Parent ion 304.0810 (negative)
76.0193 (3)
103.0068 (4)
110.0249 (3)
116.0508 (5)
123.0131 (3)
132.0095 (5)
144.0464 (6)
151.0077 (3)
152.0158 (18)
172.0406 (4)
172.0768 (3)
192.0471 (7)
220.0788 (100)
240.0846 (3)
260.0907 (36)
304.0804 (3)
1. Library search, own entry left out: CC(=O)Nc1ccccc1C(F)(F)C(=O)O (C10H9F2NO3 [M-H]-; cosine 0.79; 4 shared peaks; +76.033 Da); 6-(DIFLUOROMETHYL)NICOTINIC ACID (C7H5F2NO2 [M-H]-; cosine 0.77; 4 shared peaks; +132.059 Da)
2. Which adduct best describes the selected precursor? [M-H]-
3. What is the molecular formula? C13H14F3NO4
4. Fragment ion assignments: 260.0907 C12H13F3NO2-, 132.0095 C7H2NO2-
5. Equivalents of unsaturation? 6
6. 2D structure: O=C(O)c1coc(C(=O)N(CC2CCC2)CC(F)(F)F)c1
7. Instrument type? Bruker timsTOF Pro 2
8. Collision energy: stepped 20/40/60 eV
9. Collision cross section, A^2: 172.5
